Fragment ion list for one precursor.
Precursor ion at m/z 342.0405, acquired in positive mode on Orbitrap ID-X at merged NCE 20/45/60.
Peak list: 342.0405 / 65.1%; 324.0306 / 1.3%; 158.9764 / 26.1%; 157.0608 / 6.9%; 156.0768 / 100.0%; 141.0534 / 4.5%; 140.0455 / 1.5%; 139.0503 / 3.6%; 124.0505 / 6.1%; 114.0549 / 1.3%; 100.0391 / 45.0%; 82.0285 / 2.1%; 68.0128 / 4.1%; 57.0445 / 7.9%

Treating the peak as [M+H]+ leaves a neutral of 342.0405 - 1.0073 = 341.0332 Da.
Filtering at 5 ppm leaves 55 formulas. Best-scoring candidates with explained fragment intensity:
C13H13ClN3O4P 0.0 ppm, 100%
C14H13Cl2N3O3 -0.5 ppm, 100%
C9H12FN3O8S +0.9 ppm, 100%
C9H10ClF2N5O5 -1.8 ppm, 100%
C9H11F3N5O2PS +2.7 ppm, 100%
Coverage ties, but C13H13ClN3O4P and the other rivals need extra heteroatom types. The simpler C14H13Cl2N3O3 is right (-0.5 ppm; RDBE 9).
Fragment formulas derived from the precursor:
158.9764 C7H5Cl2+, loss of C7H9N3O3
156.0768 C6H10N3O2+, loss of C8H4Cl2O
141.0534 C5H7N3O2+, loss of C9H7Cl2O
139.0503 C6H7N2O2+, loss of C8H7Cl2NO
124.0505 C5H6N3O+, loss of C9H8Cl2O2
Formula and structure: C14H13Cl2N3O3; COc1cc(OC)nc(NC(=O)Cc2c(Cl)cccc2Cl)n1
